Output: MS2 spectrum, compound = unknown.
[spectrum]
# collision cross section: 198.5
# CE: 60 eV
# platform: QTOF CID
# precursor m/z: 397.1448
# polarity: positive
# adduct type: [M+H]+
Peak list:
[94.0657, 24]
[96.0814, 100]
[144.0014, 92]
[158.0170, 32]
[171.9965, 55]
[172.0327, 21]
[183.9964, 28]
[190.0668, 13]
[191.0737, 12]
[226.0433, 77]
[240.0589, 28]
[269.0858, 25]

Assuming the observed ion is [M+H]+, M is 397.1448 - 1.0073 = 396.1375 Da.
Formula: C18H22ClFN4O3, +2.7 ppm, RDBE 9 (one of 160 candidates at 10 ppm).
How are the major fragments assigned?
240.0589 C12H12ClFNO+, loss of C6H11N3O2
226.0433 C11H10ClFNO+, loss of C7H13N3O2
183.9964 C8H4ClFNO+, loss of C10H19N3O2
171.9965 C7H4ClFNO+, loss of C11H19N3O2
158.0170 C7H6ClFN+, loss of C11H17N3O3
144.0014 C6H4ClFN+, loss of C12H19N3O3
96.0814 C6H10N+, loss of C12H13ClFN3O3
These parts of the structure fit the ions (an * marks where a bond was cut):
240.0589 *CCC(CC*)C(=O)Nc1ccc(F)c(Cl)c1
183.9964 *C(*)C(=O)Nc1ccc(F)c(Cl)c1
171.9965 *C(=O)Nc1ccc(F)c(Cl)c1
144.0014 *Nc1ccc(F)c(Cl)c1
Answer: N-(3-chloro-4-fluorophenyl)-1-{[3-(1-methoxyethyl)-1,2,4-oxadiazol-5-yl]methyl}piperidine-4-carboxamide; C18H22ClFN4O3; COC(C)c1noc(CN2CCC(C(=O)Nc3ccc(F)c(Cl)c3)CC2)n1
